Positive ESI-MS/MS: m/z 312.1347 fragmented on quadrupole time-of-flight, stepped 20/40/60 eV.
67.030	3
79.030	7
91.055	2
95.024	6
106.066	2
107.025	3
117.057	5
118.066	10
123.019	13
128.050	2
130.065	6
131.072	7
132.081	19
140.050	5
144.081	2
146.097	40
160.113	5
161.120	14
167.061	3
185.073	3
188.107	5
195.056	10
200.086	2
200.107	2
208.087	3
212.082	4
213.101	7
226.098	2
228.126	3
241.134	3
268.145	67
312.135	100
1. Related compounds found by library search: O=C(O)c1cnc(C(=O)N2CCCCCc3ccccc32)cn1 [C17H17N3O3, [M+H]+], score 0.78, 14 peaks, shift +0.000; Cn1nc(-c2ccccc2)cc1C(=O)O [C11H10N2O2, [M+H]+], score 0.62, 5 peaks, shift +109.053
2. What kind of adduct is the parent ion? [M+H]+
3. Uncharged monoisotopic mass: 311.1270
4. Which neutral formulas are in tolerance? C17H17N3O3 (+1.4 ppm), C13H21F3NO2P (+3.9 ppm), C10H22N3O6P (+9.0 ppm); 36 CHNOPSFCl formulas within 10 ppm
5. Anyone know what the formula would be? C17H17N3O3
6. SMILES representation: c1nc(C(=O)O)cnc1C(=O)N1CCCC(C)c2ccccc21
